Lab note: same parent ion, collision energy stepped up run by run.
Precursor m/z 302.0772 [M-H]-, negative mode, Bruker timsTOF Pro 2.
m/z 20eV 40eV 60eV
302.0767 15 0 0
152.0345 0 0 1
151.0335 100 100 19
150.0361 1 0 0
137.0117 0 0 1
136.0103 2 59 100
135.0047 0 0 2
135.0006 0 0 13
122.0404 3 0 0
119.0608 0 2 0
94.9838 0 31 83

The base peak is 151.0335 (C7H7N2S-) when the collision energy is low and 136.0103 (C6H4N2S-) when it is high.
Question: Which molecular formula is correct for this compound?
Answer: C15H14FN3OS
Question: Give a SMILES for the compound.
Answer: Fc1ccc(CNC(=O)c2cc3c(C)nn(C)c3s2)cc1
